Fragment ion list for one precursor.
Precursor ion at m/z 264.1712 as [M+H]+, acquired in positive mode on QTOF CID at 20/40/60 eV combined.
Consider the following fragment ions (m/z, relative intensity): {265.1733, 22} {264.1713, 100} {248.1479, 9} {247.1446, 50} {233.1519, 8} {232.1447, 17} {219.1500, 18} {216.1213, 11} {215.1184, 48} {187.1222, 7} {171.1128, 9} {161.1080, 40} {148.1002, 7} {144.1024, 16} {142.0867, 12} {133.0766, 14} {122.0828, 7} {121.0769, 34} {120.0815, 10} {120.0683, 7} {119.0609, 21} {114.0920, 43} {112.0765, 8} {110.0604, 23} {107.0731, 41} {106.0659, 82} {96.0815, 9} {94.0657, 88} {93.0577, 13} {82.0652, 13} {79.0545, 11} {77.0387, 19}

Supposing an [M+H]+ ion, M works out to 264.1712 - 1.0073 = 263.1639 Da.
7 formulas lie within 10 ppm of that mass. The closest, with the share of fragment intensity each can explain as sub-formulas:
C14H21N3O2 +2.1 ppm, 86%
C12H26NO3P -4.2 ppm, 48%
C7H18FN9O +7.9 ppm, 66%
Formula C14H21N3O2 matches the most product ion signal (+2.1 ppm, 6 rings plus double bonds).
Fragment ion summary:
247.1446 C14H19N2O2+, loss of ammonia (H3N)
215.1184 C13H15N2O+, loss of CH7NO
161.1080 C10H13N2+, loss of C4H9NO2
114.0920 C6H12NO+, loss of C8H10N2O
107.0731 C7H9N+, loss of C7H13N2O2
106.0659 C7H8N+, loss of C7H14N2O2
94.0657 C6H8N+, loss of C8H14N2O2
Parts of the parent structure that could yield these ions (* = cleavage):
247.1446 *C(=O)C1(COC)CCCN1Cc1ccncc1C
215.1184 *CC1(C(*)=O)CCCN1Cc1ccncc1C
161.1080 *CCCN(*)Cc1ccncc1C
114.0920 *N1CCCC1(*)COC
What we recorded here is 2-(methoxymethyl)-1-[(3-methylpyridin-4-yl)methyl]pyrrolidine-2-carboxamide, with formula C14H21N3O2 and SMILES N1(Cc2ccncc2C)CCCC1(COC)C(N)=O.
